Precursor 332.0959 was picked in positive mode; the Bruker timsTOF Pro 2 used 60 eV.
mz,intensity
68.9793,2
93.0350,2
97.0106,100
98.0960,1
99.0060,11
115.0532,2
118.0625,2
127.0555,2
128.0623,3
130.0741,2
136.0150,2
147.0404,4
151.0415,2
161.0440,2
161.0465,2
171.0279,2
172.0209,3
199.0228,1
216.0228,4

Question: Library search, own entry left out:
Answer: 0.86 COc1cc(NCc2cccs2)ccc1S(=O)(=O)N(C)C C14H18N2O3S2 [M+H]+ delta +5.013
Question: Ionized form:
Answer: [M+H]+
Question: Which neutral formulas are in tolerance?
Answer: C8H19FN5O4PS (+2.1 ppm), C17H17NO4S (+2.4 ppm), C10H11F6N5O (+5.6 ppm), C11H17ClF3N3O3 (-7.3 ppm), C15H16F3NO2S (+9.8 ppm); 68 CHNOPSFCl formulas within 10 ppm
Question: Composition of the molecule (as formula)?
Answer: C17H17NO4S
Question: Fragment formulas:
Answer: 216.0228 C12H8O2S+, 99.0060 C4H3O3+, 97.0106 C5H5S+
Question: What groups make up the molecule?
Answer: carboxylic acid, amide, benzene ring, pyrrolidine, thiophene
Question: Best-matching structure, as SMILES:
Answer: O=C(O)C1CCCN1C(=O)c1cccc(OCc2cccs2)c1
